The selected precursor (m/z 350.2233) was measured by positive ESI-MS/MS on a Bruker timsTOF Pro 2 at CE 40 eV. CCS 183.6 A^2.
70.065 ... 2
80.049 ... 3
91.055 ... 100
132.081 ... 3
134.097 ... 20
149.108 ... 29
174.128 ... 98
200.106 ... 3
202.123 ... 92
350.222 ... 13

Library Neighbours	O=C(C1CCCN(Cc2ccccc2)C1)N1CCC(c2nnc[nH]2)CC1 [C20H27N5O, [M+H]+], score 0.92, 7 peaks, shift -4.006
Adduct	[M+H]+
Neutral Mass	349.2154
Formula	C22H27N3O
Precursor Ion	C22H28N3O+
Fragments	202.123 C13H16NO+, 174.128 C12H16N+, 149.108 C9H13N2+, 134.097 C9H12N+, 91.055 C7H7+
Diagnostic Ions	91.055 = benzyl/tropylium, 70.065 = pyrrolinium (proline/pyrrolidine immonium)
Rdbe	11
Smiles	O=C(C1CCCN(Cc2ccccc2)C1)N1CCCC1c1ccccn1
